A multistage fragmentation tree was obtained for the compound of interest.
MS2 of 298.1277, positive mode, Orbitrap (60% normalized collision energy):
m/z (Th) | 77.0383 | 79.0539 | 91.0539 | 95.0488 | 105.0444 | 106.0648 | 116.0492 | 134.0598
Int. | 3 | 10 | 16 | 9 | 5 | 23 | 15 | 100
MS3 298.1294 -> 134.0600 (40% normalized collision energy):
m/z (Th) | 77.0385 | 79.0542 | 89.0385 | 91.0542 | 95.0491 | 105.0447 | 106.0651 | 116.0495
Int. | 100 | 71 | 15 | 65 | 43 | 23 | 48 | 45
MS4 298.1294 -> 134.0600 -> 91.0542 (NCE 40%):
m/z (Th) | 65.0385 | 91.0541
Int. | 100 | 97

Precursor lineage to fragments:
C14H20NO6+ -(C6H12O5)-> C8H8NO+ -(CHNO)-> C7H7+
Adduct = [M+H]+
Formula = C14H19NO6
Class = Organic oxygen compounds > Organooxygen compounds > Carbohydrates and carbohydrate conjugates
Smiles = CNc1ccccc1C(=O)OC1OC(C)C(O)C(O)C1O
